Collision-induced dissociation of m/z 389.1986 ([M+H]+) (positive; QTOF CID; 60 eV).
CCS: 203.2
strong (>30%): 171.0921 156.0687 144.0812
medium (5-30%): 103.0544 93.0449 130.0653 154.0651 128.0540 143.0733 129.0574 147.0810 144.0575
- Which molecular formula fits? C23H24N4O2
- Substructure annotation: phenol, urea, benzene ring, pyrazole
- Which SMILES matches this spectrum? CC(NC(=O)N1CC=C(c2ccc(O)cc2)CC1)c1ccccc1-n1cccn1
